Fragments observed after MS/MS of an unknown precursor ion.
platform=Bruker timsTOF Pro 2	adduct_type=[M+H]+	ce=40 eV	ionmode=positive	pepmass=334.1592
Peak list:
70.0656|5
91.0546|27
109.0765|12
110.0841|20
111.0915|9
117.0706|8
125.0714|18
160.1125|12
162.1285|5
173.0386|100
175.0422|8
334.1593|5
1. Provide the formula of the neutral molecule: C17H23N3O2S
2. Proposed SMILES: Cc1nn(C)c(C)c1S(=O)(=O)N1CCCC1Cc1ccccc1
